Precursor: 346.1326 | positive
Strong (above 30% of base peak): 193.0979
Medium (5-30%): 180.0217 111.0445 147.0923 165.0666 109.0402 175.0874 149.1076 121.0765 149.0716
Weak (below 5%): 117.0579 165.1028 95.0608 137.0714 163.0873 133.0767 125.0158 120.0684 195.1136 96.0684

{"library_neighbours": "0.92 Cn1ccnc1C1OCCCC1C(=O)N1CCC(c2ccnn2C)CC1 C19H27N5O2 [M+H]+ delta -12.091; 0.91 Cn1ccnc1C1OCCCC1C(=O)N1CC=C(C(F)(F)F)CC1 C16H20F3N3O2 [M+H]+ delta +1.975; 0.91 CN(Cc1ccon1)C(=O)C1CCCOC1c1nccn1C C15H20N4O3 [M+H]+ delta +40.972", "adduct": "[M+H]+", "candidate_formulas": "C12H24FNO7S (-1.2 ppm), C10H18F3N5O5 (-2.0 ppm), C18H20ClN3O2 (+2.7 ppm), C12H19N5O7 (-9.1 ppm), C16H19ClF3N3 (+9.7 ppm); 66 CHNOPSFCl formulas within 10 ppm", "formula": "C18H20ClN3O2", "fragments": "193.0979 C10H13N2O2+; 180.0217 C9H7ClNO+; 111.0445 C6H7O2+", "rdbe": "10", "name": "5-chloro-2-[(2R,3R)-2-(1-methyl-1H-imidazol-2-yl)oxane-3-carbonyl]-2,3-dihydro-1H-isoindole", "smiles": "Cn1ccnc1C1OCCCC1C(=O)N1Cc2ccc(Cl)cc2C1", "instrument": "Bruker timsTOF Pro 2", "collision_energy": "40 eV", "ccs": "182.8"}
